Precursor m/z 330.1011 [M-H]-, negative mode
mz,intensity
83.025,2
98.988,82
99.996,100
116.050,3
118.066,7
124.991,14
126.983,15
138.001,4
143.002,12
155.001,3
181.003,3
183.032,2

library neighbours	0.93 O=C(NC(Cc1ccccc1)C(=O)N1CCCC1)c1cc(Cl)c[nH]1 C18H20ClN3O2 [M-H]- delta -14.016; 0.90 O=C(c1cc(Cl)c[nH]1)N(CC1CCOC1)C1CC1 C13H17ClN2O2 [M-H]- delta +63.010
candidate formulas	C17H18ClN3O2 (-1.1 ppm), C10H15ClFN9O (+3.5 ppm), C18H21NOS2 (+5.8 ppm), C12H24ClFNO4P (-9.6 ppm); 56 CHNOPSFCl formulas within 10 ppm
formula	C17H18ClN3O2
fragments	143.002 C5H4ClN2O-; 138.001 C6H3ClN2-; 126.983 C5H2ClNO-; 124.991 C5H2ClN2-; 118.066 C8H8N-; 99.996 C4H3ClN-; 98.988 C4H2ClN-
rdbe	10
smiles	O=C(NC(Cc1ccccc1)C(=O)NC1CC1)c1cc(Cl)c[nH]1
instrument	Bruker timsTOF Pro 2
collision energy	60 eV
ccs	181.4
